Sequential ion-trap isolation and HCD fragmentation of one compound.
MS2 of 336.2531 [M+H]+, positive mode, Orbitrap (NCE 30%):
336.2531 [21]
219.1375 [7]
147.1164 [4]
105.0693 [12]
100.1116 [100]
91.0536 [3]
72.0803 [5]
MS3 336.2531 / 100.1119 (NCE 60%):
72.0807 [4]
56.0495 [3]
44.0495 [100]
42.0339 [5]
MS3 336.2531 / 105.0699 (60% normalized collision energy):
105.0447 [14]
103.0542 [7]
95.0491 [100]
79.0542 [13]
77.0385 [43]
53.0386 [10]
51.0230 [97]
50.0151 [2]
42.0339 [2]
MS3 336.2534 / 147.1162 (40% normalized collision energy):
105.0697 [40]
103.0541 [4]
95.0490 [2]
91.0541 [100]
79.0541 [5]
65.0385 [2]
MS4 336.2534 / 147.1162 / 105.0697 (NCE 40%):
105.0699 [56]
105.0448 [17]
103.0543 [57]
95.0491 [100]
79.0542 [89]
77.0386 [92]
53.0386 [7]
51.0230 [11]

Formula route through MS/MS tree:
C20H34NO3+, minus C14H20O3 gives C6H14N+
C20H34NO3+, minus C12H25NO3 gives C8H9+
C20H34NO3+, minus C9H19NO3 gives C11H15+, minus C3H6 gives C8H9+
1. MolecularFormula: C20H33NO3
2. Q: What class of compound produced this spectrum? Benzenoids > Benzene and substituted derivatives > Phenylpropanes
3. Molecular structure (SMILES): CCN(CC)CCOCCOC(=O)C(CC)(CC)c1ccccc1
4. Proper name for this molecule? Oxeladin
